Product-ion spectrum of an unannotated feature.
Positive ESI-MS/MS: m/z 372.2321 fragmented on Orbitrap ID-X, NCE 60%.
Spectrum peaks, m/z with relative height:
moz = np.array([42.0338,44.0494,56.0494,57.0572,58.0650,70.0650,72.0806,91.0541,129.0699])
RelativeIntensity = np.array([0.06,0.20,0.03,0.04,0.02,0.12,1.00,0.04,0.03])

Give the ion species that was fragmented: [M+H]+
What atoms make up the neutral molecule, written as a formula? C26H29NO
Substructure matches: tertiary amine, benzene ring
Give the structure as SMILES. CCC(=C(c1ccccc1)c1ccc(OCCN(C)C)cc1)c1ccccc1
Substance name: tamoxifen
It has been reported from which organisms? Streptomyces nigra, Aspergillus sclerotiorum
